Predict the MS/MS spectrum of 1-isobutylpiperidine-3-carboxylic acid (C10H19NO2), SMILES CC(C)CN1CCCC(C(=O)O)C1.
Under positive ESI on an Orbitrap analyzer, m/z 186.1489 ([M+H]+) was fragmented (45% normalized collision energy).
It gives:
| m/z | rel. int. | ion |
|---|---|---|
| 41.0385 | 5 | C3H5+ |
| 44.0494 | 3 | C2H6N+ |
| 55.0540 | 2 | C4H7+ |
| 56.0493 | 10 | C3H6N+ |
| 57.0697 | 44 | C4H9+ |
| 84.0805 | 100 | C5H10N+ |
| 98.0962 | 3 | C6H12N+ |
| 100.1118 | 14 | C6H14N+ |
| 112.0755 | 21 | C6H10NO+ |
| 130.0861 | 5 | C6H12NO2+ |
| 140.1432 | 25 | C9H18N+ |
| 168.1383 | 11 | C10H18NO+ |
| 186.1489 | 8 | C10H20NO2+ |
